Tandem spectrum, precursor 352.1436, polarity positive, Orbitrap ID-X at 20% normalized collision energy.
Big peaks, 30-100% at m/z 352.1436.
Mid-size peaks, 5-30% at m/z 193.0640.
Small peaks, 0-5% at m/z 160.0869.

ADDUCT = [M+H]+
FORMULA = C15H21N5O3S
SMILES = Cc1cc(-c2ccncc2)nn1CCNC(=O)CN(C)S(C)(=O)=O
